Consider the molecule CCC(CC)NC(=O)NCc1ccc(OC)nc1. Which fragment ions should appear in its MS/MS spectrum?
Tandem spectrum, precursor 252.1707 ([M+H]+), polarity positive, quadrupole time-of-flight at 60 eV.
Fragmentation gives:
strong (>30%): 108.0449 [C6H6NO+] 105.0453 [C6H5N2+] 78.0345 [C5H4N+]
medium (5-30%): 165.0665 [C8H9N2O2+] 133.0399 [C7H5N2O+] 123.0684 [C7H9NO+] 106.0294 [C6H4NO+] 80.0502 [C5H6N+]
CCS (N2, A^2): 164.8
